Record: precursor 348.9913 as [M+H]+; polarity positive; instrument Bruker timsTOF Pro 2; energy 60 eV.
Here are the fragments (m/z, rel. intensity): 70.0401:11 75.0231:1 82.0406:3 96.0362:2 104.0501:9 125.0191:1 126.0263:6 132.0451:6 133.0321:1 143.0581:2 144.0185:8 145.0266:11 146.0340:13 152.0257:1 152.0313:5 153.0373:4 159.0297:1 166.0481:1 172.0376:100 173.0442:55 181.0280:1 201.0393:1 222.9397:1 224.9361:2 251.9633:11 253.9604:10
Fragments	251.9633 C8H6BrF3N+, 172.0376 C8H5F3N+, 145.0266 C7H4F3+, 70.0401 C2H4N3+
Formula	C11H8BrF3N4O
Smiles	n1ccn(CC(=O)Nc2ccc(Br)c(C(F)(F)F)c2)n1
